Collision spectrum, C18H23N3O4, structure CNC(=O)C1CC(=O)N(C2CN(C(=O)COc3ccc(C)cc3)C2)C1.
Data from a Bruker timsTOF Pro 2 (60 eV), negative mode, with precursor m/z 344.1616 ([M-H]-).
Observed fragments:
mz,height
84.0459,79
107.0511,26
112.0399,100
121.0658,4
147.0454,6
148.0881,11
